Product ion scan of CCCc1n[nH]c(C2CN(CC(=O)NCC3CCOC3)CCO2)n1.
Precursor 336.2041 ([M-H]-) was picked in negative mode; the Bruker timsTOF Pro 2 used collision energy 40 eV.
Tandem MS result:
moderate at m/z 124.088 [C6H10N3-], 336.203 [C16H26N5O3-].
intense at m/z 136.088 [C7H10N3-], 149.096, 152.083 [C7H10N3O-], 179.131 [C9H15N4-], 191.129 [C10H15N4-], 235.156 [C12H19N4O-].
